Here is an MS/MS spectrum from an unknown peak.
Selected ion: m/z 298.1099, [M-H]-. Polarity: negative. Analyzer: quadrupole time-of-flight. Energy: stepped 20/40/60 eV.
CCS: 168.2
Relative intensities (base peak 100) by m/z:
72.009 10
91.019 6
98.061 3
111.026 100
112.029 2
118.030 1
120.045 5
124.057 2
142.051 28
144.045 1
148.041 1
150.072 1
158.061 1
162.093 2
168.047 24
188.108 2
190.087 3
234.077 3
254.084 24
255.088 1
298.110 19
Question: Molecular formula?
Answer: C14H18FNO5
Question: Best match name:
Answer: (2S,3R)-2-[2-(2-fluorophenoxy)butanamido]-3-hydroxybutanoic acid
Question: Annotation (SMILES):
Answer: CCC(Oc1ccccc1F)C(=O)NC(C(=O)O)C(C)O
